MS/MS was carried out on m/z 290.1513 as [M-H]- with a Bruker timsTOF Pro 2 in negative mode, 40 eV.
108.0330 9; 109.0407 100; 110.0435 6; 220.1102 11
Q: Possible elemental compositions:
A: C15H21N3O3 (+1.0 ppm), C10H22ClN7O (+3.9 ppm), C13H18FN7 (-7.5 ppm), C13H20F3N3O (+9.4 ppm); 14 CHNOPSFCl formulas within 10 ppm
Q: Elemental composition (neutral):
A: C15H21N3O3
Q: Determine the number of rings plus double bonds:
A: 7
Q: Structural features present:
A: amide, pyridine, piperidine
Q: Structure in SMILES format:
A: c1cc(O)c(NC(=O)C2CCCCN2C(=O)CCC)cn1
Q: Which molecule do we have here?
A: 1-butanoyl-N-(4-hydroxypyridin-3-yl)piperidine-2-carboxamide
